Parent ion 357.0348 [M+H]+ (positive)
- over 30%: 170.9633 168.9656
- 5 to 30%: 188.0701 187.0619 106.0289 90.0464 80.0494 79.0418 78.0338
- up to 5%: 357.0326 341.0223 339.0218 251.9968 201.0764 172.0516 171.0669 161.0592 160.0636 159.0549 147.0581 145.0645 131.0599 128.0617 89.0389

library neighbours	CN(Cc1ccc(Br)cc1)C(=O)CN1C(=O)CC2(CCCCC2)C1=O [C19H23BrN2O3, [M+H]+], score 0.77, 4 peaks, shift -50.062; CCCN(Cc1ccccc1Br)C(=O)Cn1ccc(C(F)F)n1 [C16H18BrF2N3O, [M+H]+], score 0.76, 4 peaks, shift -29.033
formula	C16H13BrN4O
fragments	188.0701 C9H8N4O+; 187.0619 C9H7N4O+; 168.9656 C7H6Br+; 106.0289 C6H4NO+; 90.0464 C7H6+; 80.0494 C5H6N+; 79.0418 C5H5N+; 78.0338 C5H4N+
groups	amide, benzene ring, pyridine, pyrazole, aryl bromide
smiles	O=C(Nc1ccnn1Cc1cccc(Br)c1)c1cccnc1
instrument	Bruker timsTOF Pro 2
collision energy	40 eV
ccs	165.3
